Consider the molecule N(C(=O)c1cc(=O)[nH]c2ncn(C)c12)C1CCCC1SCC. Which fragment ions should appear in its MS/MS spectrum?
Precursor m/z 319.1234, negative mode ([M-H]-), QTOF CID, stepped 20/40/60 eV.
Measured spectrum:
148.052 | 100 / 319.124 | 66 / 133.029 | 6
118.041 | 6 / 121.041 | 4 / 130.042 | 4
146.036 | 3 / 257.103 | 2 / 94.030 | 2
